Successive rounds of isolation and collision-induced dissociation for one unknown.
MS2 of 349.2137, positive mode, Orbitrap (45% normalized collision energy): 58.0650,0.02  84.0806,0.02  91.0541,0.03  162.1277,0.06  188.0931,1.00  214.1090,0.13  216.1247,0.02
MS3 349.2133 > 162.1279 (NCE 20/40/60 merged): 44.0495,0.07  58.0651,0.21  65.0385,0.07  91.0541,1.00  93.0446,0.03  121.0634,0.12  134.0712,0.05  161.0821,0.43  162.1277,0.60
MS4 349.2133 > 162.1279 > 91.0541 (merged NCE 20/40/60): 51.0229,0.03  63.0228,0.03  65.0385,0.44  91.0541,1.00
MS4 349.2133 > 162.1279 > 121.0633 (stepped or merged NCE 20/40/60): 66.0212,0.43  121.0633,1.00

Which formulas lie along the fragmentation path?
C20H25N6+ -(C9H9N5)-> C11H16N+ -(C4H9N)-> C7H7+
So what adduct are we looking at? [M+H]+. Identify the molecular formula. C20H24N6. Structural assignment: c1ccc(CCCN2CCN(c3cc(-n4cccn4)ncn3)CC2)cc1. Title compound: 4-[4-(3-phenylpropyl)piperazin-1-yl]-6-(1H-pyrazol-1-yl)pyrimidine.
